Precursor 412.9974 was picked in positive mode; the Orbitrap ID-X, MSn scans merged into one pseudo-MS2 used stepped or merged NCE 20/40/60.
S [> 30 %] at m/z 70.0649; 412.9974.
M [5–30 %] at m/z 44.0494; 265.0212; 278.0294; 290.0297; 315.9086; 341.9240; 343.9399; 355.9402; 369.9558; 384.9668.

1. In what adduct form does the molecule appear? [M+H]+
2. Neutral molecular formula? C15H18Br2N4
3. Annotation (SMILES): Cc1c(Br)c(Br)c2c3c1nc(N1CCNCC1)n3CCC2
